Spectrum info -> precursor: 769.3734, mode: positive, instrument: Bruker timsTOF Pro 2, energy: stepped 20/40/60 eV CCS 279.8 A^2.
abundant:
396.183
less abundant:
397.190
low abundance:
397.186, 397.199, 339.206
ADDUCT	[2M+Na]+
FORMULA	C19H24FN5O2
